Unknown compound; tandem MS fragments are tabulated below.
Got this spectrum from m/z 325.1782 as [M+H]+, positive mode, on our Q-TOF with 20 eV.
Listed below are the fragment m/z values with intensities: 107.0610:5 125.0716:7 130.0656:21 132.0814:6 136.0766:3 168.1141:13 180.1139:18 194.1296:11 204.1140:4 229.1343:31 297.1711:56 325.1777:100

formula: C17H20N6O
smiles: n1nn(-c2ccccc2)cc1CN1CCOC(Cn2cccn2)C1
name: 4-[(1-phenyl-1H-1,2,3-triazol-4-yl)methyl]-2-[(1H-pyrazol-1-yl)methyl]morpholine
